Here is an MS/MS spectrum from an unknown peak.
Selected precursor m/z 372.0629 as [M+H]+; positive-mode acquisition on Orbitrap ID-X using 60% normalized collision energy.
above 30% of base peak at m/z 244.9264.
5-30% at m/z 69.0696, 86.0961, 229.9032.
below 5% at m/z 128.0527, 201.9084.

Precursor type [M+H]+; M(neutral) = 372.0629 - 1.0073 = 371.0556 Da.
The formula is C16H22BrNO2S (+0.4 ppm, RDBE 6).
MS2 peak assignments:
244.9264 C8H6BrO2S+, loss of C8H17N
128.0527 C6H10NS+, loss of C10H13BrO2
86.0961 C5H12N+, loss of C11H11BrO2S
69.0696 C5H9+, loss of C11H14BrNO2S
Output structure COc1cc(C(=S)N2CCCCC2)cc(Br)c1OC(C)C, formula C16H22BrNO2S.
